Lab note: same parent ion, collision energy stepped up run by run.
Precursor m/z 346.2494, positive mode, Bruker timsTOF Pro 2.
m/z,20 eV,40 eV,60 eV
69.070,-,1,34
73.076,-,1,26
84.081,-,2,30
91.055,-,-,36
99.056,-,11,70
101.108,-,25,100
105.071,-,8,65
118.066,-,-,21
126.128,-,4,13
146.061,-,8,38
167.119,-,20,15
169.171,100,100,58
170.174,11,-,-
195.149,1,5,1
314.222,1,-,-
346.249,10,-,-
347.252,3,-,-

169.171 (C10H21N2+) is most intense at low collision energy but is overtaken by 101.108 (C5H13N2+) at high collision energy.
{"adduct": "[M+H]+", "formula": "C20H31N3O2", "smiles": "c1(CNC(=O)N2CCCN(C3CCCC3)CC2)ccccc1COC"}
